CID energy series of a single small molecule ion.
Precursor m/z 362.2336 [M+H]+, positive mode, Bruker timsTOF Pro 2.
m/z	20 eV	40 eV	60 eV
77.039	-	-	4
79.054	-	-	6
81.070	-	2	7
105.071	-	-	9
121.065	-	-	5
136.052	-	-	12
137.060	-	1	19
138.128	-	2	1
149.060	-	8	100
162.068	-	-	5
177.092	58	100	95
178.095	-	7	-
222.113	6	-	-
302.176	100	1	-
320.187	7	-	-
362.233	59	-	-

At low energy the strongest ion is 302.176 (C18H24NO3+), but at high energy 149.060 (C9H9O2+) outgrows it.
Formula: C21H31NO4
Smiles: CC(C)OC1CCC(NC(=O)C(C)(C)c2ccc3c(c2)OCCO3)CC1
